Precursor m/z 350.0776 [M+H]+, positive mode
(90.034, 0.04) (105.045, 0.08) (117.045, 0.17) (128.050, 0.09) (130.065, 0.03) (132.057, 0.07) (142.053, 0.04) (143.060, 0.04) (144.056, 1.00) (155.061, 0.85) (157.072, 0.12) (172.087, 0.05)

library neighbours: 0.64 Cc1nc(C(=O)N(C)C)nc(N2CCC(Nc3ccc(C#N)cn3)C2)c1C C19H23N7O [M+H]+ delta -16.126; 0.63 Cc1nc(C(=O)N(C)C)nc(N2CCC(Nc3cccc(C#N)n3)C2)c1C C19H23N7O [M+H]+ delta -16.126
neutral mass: 349.0697
formula: C16H13F2N3O2S
groups: aniline nitrogen; nitrile; sulfonamide; benzene ring; aryl fluoride
smiles: c1cc(F)c(S(=O)(=O)Nc2cc(C#N)ccc2NC2CC2)c(F)c1
instrument: Bruker timsTOF Pro 2
collision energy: 60 eV
ccs: 173.3
